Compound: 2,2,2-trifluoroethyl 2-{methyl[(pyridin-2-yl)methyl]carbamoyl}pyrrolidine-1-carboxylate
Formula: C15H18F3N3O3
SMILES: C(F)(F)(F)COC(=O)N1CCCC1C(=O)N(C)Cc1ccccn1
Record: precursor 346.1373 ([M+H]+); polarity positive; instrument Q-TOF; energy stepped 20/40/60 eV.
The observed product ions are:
83.0104(27) [C2H2F3+], 92.0496(7) [C6H6N+], 110.0215(19) [C3H3F3N+], 123.0920(16) [C7H11N2+], 152.0688(7) [C6H9F3N+], 153.0527(9)
196.0588(100) [C7H9F3NO2+], 346.1378(70) [C15H19F3N3O3+]
CCS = 168.4
